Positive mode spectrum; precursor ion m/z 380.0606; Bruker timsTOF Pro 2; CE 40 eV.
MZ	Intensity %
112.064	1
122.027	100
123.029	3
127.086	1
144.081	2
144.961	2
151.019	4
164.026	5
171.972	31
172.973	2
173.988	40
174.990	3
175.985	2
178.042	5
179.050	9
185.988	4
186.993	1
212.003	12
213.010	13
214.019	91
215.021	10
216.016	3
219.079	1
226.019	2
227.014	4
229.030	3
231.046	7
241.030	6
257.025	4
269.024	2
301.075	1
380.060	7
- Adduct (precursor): [M+H]+
- Exact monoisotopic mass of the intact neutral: 379.0524
- Formula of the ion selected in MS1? C14H20Cl2N3O3S+
- Main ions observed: 241.030 C11H11Cl2N2+; 231.046 C10H13Cl2N2+; 214.019 C10H10Cl2N+; 212.003 C10H8Cl2N+; 178.042 C10H9ClN+; 173.988 C7H6Cl2N+; 171.972 C7H4Cl2N+; 122.027 C3H8NO2S+
- Peak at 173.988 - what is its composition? C7H6Cl2N+
- Precursor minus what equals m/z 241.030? C3H9NO3S
- Top-ranked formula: C14H19Cl2N3O3S
- Unsaturation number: 6
- Which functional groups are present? amide, aniline nitrogen, sulfonamide, benzene ring, pyrrolidine, aryl chloride
- SMILES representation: CN(CC(=O)NC1CCN(c2ccc(Cl)cc2Cl)C1)S(C)(=O)=O
